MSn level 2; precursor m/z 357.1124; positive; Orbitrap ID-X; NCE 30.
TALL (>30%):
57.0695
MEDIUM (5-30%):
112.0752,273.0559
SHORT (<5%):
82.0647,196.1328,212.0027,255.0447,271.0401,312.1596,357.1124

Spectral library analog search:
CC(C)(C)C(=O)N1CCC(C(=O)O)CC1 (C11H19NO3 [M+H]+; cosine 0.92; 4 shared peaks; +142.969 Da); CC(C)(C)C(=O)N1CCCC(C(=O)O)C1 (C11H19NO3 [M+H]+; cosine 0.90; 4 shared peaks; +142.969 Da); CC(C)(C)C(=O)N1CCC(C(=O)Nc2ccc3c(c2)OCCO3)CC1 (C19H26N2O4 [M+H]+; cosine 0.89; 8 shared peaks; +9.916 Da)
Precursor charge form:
[M+H]+
Formulas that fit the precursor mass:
C17H22Cl2N2O2 (-2.0 ppm), C11H22ClF4N2O2P (+2.2 ppm), C10H22Cl2N8S (-3.9 ppm); 56 CHNOPSFCl formulas within 5 ppm
Which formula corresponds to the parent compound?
C17H22Cl2N2O2
Indicative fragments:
57.0695 = butyl cation
Which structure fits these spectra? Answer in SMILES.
C1CN(C(=O)C(C)(C)C)CCC1C(=O)Nc1ccc(Cl)c(Cl)c1
